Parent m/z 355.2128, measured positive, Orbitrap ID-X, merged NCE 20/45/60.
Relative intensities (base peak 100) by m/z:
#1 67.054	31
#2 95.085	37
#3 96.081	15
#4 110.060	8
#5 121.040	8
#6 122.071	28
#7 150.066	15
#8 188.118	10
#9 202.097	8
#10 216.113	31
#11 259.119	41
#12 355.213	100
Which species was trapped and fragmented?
[M+H]+
Q: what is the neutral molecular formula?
C20H26N4O2
Assigned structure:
C1N(C(=O)C2CCCC3CC32)CCC12CN(c1ncc3c(n1)COC3)C2
